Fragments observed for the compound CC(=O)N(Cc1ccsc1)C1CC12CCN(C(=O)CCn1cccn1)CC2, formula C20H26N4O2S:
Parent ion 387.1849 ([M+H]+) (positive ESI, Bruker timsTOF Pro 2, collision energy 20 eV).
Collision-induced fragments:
97.011 = 2
123.056 = 100
265.138 = 18
319.148 = 13
387.186 = 33
CCS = 191.3
